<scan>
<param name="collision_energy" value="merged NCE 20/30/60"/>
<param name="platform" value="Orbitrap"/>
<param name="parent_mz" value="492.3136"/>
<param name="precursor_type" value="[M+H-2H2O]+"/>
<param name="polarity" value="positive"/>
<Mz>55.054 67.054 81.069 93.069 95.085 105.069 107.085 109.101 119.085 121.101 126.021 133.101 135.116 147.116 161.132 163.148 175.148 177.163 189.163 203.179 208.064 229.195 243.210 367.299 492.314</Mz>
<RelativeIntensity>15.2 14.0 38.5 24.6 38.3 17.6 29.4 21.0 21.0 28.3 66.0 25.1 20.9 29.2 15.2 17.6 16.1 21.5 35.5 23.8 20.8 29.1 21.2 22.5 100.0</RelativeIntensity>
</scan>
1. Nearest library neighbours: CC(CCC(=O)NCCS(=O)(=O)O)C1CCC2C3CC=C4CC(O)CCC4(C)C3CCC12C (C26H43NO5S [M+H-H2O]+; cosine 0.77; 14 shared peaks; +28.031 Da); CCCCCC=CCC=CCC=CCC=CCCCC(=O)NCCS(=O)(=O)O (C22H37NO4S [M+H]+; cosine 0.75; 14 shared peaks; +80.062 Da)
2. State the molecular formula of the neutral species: C28H49NO6S
3. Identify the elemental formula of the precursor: C28H46NO4S+
4. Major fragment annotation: 189.163 C14H21+; 126.021 C2H8NO3S+; 107.085 C8H11+; 95.085 C7H11+; 81.069 C6H9+
5. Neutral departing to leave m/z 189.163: C14H25NO4S
6. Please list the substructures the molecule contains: amide, alcohol, sulfonic acid, steroid-type tetracycle
7. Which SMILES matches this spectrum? CCC1C(O)C2C3CCC(C(C)CCC(=O)NCCS(=O)(=O)O)C3(C)CCC2C2(C)CCC(O)CC12
8. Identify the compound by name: Tauro-Obeticholic acid
